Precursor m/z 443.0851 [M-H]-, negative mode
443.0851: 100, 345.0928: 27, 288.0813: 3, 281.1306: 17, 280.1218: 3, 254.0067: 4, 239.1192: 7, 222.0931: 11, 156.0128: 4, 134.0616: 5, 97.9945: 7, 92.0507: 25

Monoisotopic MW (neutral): 444.0926. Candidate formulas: C20H20N4O4S2 (-0.5 ppm), C33H13FO (-6.0 ppm), C25H15ClF2N4 (-6.7 ppm); 350 CHNOPSFCl formulas within 10 ppm. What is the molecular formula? C20H20N4O4S2. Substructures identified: amide; sulfonamide; benzene ring; thiazole. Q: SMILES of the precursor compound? C(CC(=O)Nc1ccc(S(=O)(=O)Nc2nccs2)cc1)(NC(C)=O)c1ccccc1. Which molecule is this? 3-acetamido-3-phenyl-N-{4-[(1,3-thiazol-2-yl)sulfamoyl]phenyl}propanamide. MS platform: Bruker timsTOF Pro 2. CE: 20/40/60 eV combined. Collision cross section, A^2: 196.3.
